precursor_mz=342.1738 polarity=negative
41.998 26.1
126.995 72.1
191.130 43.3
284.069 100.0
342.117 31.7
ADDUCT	[M-H]-
FORMULA	C18H22FN5O
RDBE	10
INSTRUMENT	Orbitrap ID-X
COLLISION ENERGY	NCE 30%
